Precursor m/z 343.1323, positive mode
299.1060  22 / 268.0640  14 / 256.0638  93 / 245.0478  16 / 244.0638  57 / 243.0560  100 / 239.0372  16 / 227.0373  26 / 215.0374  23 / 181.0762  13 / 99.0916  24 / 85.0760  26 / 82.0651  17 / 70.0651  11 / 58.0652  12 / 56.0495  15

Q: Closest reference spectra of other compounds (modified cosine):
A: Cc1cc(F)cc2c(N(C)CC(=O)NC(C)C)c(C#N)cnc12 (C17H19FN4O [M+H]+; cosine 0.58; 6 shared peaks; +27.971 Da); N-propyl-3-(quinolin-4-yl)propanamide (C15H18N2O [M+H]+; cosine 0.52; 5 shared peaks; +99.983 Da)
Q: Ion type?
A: [M+H]+
Q: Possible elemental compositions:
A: C15H22N2O5S (+0.2 ppm), C18H19ClN4O (+0.8 ppm), C12H23FN2O6S (-3.1 ppm), C10H17F3N6O4 (-3.8 ppm); 38 CHNOPSFCl formulas within 5 ppm
Q: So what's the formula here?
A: C18H19ClN4O
Q: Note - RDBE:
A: 11
Q: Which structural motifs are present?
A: aniline nitrogen; benzene ring; piperazine; aryl chloride
Q: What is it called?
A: Clozapine N-oxide
Q: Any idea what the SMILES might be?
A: C[N+]1([O-])CCN(C2=Nc3cc(Cl)ccc3Nc3ccccc32)CC1
Q: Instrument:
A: Orbitrap ID-X
Q: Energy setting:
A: NCE 30
